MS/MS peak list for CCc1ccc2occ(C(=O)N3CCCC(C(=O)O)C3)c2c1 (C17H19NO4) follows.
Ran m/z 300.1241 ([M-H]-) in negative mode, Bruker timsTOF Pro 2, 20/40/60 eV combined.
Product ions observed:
m/z intensity label
145.0663 100.0 C10H9O-
130.0425 51.7 C9H6O-
300.1240 47.9 C17H18NO4-
256.1349 45.3 C16H18NO2-
